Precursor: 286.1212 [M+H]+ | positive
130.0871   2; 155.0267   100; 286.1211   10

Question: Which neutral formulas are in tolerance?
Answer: C14H20ClNO3 (+2.6 ppm), C12H16FN3O4 (+5.0 ppm), C9H21Cl2N5O (+5.6 ppm), C11H24ClNO3S (-9.2 ppm); 29 CHNOPSFCl formulas within 10 ppm
Question: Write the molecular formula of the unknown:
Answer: C14H20ClNO3
Question: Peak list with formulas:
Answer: 155.0267 C8H8ClO+
Question: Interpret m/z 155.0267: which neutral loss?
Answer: C6H13NO2
Question: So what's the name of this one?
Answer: [(2S,4R)-1-[(3-chloro-4-methoxyphenyl)methyl]-4-methoxypyrrolidin-2-yl]methanol
Question: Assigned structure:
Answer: COc1ccc(CN2CC(OC)CC2CO)cc1Cl
Question: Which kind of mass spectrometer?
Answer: Bruker timsTOF Pro 2
Question: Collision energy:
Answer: 20 eV
Question: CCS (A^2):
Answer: 166.3
